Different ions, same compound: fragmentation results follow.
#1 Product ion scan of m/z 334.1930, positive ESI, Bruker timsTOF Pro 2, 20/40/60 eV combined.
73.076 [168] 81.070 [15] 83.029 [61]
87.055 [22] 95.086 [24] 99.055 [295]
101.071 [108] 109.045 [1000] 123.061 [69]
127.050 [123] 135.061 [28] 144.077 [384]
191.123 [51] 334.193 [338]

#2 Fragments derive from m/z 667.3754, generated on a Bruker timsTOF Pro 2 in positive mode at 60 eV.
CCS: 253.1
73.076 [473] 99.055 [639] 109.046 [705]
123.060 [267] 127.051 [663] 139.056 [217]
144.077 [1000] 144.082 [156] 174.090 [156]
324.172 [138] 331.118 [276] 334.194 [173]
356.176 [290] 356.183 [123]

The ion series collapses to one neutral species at 333.1857 from 334.1930 as [M+H]+, 333.1841 from 667.3754 as [2M+H]+.
FORMULA	C18H24FN3O2
FRAGMENTS	from the [2M+H]+ precursor, 174.090 C11H12NO+; 144.077 C5H10N3O2+; 123.060 C8H8F+; 99.055 C4H7N2O+; 73.076 C3H9N2+
SMILES	C(=O)(NCC1(c2ccc(F)cc2)CCCCC1)N1CCNC(=O)C1
NAME	N-{[1-(4-fluorophenyl)cyclohexyl]methyl}-3-oxopiperazine-1-carboxamide
